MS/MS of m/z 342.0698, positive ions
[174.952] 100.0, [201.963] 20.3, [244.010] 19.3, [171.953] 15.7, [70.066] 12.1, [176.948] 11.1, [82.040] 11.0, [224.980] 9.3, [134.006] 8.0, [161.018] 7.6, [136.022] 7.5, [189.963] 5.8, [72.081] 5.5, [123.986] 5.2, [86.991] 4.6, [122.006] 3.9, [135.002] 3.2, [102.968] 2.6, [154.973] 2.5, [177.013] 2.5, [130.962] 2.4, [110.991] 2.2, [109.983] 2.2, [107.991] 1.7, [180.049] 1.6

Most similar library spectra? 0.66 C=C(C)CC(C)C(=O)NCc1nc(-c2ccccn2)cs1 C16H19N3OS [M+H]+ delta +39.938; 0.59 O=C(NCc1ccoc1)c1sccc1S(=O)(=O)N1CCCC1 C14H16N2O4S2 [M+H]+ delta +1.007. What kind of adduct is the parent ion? [M+H]+. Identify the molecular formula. C12H15N5O3S2. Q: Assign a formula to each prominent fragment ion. 244.010 C9H10NO3S2+; 224.980 C8H5N2O2S2+; 201.963 C6H4NO3S2+; 189.963 C5H4NO3S2+; 174.952 C5H3O3S2+; 171.953 C5H2NO2S2+; 82.040 C3H4N3+; 70.066 C4H8N+. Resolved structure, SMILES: S(=O)(=O)(c1ccsc1C(=O)NCc1c[nH]nn1)N1CCCC1. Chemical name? 3-(pyrrolidine-1-sulfonyl)-N-[(1H-1,2,3-triazol-4-yl)methyl]thiophene-2-carboxamide. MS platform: Bruker timsTOF Pro 2. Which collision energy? 40 eV. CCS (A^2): 174.3.
